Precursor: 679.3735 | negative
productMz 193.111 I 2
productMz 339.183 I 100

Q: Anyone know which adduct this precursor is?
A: [2M-H]-
Q: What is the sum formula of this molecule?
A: C19H24N4O2
Q: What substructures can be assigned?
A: amide, benzene ring, piperidine, pyrazole
Q: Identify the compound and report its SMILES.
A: Cc1ccc(CCC(=O)N2CCCC(c3cc(C(N)=O)[nH]n3)C2)cc1
Q: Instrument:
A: Bruker timsTOF Pro 2
Q: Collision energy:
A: 20 eV
Q: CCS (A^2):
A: 255.3
